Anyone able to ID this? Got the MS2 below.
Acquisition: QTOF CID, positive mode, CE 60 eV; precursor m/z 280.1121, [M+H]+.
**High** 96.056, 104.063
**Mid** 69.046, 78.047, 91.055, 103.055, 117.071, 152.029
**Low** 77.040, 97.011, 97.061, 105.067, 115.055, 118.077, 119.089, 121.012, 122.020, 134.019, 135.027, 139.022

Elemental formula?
C13H17N3O2S
Predicted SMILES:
CC(C)c1ccc(S(=O)(=O)Cc2cnn(C)n2)cc1
Identified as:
2-methyl-4-{[4-(propan-2-yl)benzenesulfonyl]methyl}-2H-1,2,3-triazole
